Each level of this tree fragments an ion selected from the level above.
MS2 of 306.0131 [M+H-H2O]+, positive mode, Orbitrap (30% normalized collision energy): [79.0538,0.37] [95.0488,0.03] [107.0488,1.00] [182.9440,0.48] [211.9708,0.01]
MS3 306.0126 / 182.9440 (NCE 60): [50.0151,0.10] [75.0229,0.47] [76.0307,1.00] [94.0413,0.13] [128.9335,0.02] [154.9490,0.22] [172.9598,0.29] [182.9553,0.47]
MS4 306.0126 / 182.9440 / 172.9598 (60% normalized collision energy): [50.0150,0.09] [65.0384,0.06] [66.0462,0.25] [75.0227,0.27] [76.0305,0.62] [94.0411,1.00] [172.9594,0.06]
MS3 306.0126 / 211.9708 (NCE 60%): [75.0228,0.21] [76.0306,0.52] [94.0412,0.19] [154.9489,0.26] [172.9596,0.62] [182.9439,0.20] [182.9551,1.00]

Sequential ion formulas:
C14H13BrNO2+, minus C7H9NO gives C7H4BrO+
C14H13BrNO2+, minus C6H6O gives C8H7BrNO+
Give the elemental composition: C14H14BrNO3. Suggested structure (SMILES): O=C(NCCC(O)c1ccoc1)c1cccc(Br)c1.
